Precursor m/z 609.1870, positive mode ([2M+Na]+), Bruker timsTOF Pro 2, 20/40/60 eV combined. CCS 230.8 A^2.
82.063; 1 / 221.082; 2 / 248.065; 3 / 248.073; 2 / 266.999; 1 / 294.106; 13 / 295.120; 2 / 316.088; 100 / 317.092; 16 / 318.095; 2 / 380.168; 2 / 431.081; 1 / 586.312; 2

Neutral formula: C11H14F3N3O3
Give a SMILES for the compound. CCOC(=O)CC(NC(=O)c1ccn(C)n1)C(F)(F)F
